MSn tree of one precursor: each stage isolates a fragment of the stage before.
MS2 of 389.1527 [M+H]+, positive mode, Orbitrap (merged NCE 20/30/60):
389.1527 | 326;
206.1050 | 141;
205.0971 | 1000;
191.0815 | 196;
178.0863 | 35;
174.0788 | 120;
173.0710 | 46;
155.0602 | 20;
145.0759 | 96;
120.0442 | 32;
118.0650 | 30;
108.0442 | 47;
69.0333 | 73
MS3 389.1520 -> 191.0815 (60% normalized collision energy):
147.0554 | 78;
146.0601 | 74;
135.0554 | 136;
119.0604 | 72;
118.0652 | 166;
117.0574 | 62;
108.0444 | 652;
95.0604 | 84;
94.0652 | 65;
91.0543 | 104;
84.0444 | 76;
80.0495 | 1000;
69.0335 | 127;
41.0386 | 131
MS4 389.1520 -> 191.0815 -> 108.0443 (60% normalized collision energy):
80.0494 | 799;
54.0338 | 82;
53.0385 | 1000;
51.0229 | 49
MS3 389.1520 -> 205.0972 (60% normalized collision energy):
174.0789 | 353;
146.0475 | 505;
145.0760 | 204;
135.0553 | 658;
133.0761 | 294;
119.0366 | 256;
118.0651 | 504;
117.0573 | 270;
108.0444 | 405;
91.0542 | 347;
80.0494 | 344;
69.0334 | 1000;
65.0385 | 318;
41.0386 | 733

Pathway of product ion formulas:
C20H25N2O4S+ -(C10H14O2S)-> C10H11N2O2+
C20H25N2O4S+ -(C9H12O2S)-> C11H13N2O2+
{"formula": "C20H24N2O4S", "smiles": "COc1ccc(NS(=O)(=O)c2c(C)cc(C)cc2C)cc1N1CCCC1=O"}
